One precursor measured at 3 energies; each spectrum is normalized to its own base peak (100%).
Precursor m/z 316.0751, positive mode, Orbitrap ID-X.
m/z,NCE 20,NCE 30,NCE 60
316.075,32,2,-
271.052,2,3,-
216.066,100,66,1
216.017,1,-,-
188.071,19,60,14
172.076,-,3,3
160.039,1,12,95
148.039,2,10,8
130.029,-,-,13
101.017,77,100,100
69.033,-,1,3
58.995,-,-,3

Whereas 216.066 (C12H10NO3+) is the most intense fragment under gentle conditions, 101.017 (C3H5N2S+) prevails under harsh ones.
adduct: [M+H]+
fragments: 216.066 C12H10NO3+; 188.071 C11H10NO2+; 160.039 C9H6NO2+; 130.029 C8H4NO+; 101.017 C3H5N2S+
formula: C15H13N3O3S
smiles: O=C(CCCN1C(=O)c2ccccc2C1=O)Nc1nccs1
name: 4-(1,3-dioxo-2,3-dihydro-1H-isoindol-2-yl)-N-(1,3-thiazol-2-yl)butanamide
